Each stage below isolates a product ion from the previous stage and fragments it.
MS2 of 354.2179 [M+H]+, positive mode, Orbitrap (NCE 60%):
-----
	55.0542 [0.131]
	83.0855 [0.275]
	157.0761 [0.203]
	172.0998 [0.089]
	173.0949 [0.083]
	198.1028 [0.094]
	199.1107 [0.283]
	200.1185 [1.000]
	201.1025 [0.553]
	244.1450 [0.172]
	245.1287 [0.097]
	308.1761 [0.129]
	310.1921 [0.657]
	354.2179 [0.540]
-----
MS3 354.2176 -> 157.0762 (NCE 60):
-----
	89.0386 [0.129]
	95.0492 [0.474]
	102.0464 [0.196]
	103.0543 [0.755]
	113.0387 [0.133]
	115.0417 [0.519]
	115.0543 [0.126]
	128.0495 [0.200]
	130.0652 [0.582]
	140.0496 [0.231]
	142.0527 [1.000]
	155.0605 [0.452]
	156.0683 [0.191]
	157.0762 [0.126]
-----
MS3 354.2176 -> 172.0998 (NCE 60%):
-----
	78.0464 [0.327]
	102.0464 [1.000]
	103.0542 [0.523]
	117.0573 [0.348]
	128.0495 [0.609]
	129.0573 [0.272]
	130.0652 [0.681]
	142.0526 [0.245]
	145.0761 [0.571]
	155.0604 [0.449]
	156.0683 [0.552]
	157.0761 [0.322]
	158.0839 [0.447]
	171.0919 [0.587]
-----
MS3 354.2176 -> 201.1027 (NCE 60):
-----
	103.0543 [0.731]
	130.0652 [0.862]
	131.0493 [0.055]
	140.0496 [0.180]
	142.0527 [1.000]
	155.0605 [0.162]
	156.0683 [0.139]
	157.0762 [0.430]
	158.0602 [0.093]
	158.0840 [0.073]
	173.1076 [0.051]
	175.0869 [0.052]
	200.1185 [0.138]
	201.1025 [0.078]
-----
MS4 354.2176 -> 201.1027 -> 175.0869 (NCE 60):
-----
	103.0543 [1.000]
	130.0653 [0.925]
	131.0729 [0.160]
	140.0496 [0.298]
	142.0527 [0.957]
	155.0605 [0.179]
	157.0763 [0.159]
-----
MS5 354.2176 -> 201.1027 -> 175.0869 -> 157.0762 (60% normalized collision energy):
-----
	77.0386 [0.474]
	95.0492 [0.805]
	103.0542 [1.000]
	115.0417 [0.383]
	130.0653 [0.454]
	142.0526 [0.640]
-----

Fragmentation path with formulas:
C21H28N3O2+ -(C11H19NO2)-> C10H9N2+
C21H28N3O2+ -(C10H16NO2)-> C11H12N2+
C21H28N3O2+ -(C9H15NO)-> C12H13N2O+ -(C2H2)-> C10H11N2O+ -(H2O)-> C10H9N2+
formula	C21H27N3O2
smiles	Cc1cc(N2CCOCC2)nc2ccc(NC(=O)C3CCCCC3)cc12
